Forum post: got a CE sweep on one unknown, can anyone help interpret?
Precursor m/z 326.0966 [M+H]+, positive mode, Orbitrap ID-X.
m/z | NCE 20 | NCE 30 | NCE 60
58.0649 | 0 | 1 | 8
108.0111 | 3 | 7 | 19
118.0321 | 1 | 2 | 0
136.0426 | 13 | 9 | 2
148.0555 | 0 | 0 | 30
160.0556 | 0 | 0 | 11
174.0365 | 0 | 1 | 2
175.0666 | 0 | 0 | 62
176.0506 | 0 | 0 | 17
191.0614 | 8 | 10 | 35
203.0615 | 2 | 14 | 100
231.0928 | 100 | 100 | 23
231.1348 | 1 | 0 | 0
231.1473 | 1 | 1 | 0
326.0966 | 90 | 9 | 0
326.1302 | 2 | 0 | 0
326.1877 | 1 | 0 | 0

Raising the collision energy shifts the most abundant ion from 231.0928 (C13H12FN2O+) to 203.0615 (C11H8FN2O+).
Fragments: 231.0928 C13H12FN2O+; 203.0615 C11H8FN2O+; 191.0614 C10H8FN2O+; 175.0666 C10H8FN2+; 136.0426 C4H10NO2S+; 108.0111 C2H6NO2S+
Formula: C14H16FN3O3S
Smiles: CS(=O)(=O)NCCCn1nc(-c2ccc(F)cc2)ccc1=O
